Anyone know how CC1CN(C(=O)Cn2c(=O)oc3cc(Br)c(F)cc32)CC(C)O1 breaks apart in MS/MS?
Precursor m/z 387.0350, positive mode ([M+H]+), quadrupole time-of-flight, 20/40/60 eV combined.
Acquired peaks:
m_z:243.941, I:100, ann:C8H4BrFNO2+
m_z:387.036, I:59, ann:C15H17BrFN2O4+
m_z:121.033, I:43, ann:C7H4FN+
m_z:369.025, I:38, ann:C15H15BrFN2O3+
m_z:172.940, I:32
m_z:199.951, I:29, ann:C7H4BrFN+
m_z:98.097, I:22, ann:C6H12N+
m_z:200.947, I:16
m_z:328.994, I:14, ann:C12H11BrFN2O3+
m_z:94.022, I:10
